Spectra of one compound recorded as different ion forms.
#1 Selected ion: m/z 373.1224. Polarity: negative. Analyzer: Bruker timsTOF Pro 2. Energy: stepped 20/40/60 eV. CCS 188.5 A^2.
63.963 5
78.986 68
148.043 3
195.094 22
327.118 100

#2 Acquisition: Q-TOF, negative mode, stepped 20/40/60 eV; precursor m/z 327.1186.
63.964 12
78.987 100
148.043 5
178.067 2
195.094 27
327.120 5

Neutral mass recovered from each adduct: 328.1242 from 373.1224 as [M+HCOO]-, 328.1259 from 327.1186 as [M-H]-.
Provide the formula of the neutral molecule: C15H21FN2O3S. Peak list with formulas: from the [M-H]- precursor, 195.094 C10H12FN2O-; 78.987 CH3O2S-; 63.964 O2S-. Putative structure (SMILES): S(C)(=O)(=O)C1CCN(C(=O)NC(C)c2ccc(C)c(F)c2)C1.
